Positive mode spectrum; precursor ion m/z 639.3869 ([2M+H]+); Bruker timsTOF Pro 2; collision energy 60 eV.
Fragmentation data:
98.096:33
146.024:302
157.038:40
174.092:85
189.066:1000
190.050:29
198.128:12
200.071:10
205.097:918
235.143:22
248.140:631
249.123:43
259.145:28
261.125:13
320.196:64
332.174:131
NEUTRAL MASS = 319.1896
FORMULA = C17H25N3O3
RDBE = 7
SMILES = CC(C)NC(=O)Nc1cccc(C(=O)N2CCOCC2(C)C)c1
